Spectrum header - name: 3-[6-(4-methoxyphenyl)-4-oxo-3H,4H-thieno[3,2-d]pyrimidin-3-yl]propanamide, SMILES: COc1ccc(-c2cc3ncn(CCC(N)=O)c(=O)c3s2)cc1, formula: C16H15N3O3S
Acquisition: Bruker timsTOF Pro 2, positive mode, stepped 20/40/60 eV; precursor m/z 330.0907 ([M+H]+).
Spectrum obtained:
m/e = 216.036, 244.031, 259.054, 313.066, 330.092
Abundance = 50, 28, 98, 12, 100
Ion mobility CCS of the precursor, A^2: 178.8
